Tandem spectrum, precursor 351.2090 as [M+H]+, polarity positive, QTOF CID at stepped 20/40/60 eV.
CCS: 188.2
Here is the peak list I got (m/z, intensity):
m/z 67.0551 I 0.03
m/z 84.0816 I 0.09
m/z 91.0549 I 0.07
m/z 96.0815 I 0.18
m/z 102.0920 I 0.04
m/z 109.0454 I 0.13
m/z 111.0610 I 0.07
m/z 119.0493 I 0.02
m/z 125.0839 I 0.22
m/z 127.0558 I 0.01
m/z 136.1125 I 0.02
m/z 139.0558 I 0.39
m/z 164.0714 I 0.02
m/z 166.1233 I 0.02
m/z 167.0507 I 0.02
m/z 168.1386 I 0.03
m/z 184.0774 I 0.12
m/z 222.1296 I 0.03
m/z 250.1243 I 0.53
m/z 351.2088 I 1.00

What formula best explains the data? C19H27FN2O3. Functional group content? amide; methoxy; tertiary amine; benzene ring; pyrrolidine; aryl fluoride. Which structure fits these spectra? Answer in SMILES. COC1CCN(C2CCCC2NC(=O)COc2cc(C)ccc2F)C1. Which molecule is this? 2-(2-fluoro-5-methylphenoxy)-N-[(1R,2S)-2-(3-methoxypyrrolidin-1-yl)cyclopentyl]acetamide.
